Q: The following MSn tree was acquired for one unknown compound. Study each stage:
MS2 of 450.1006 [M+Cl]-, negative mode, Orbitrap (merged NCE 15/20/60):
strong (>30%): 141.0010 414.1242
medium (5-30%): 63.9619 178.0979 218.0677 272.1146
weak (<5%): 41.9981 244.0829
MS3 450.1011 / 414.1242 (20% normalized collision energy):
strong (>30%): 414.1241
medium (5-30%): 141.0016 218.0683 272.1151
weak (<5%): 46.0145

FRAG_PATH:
C19H21ClN5O4S-, minus ClH gives C19H20N5O4S-
Formula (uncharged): C19H21N5O4S
Suggested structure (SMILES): CCC(CS(=O)(=O)c1ccccc1)NC(=O)c1cnn(-c2ccc(=O)[nH]n2)c1C
